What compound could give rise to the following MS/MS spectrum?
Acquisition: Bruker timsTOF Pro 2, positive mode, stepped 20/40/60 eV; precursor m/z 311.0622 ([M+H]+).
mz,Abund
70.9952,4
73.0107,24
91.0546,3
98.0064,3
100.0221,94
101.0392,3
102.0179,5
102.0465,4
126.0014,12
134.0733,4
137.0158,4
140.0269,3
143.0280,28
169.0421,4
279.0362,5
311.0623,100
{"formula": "C14H15ClN2O2S", "name": "N-[1-(4-chlorophenyl)-2-methoxyethyl]-4-methyl-1,3-thiazole-5-carboxamide", "smiles": "COCC(NC(=O)c1scnc1C)c1ccc(Cl)cc1"}
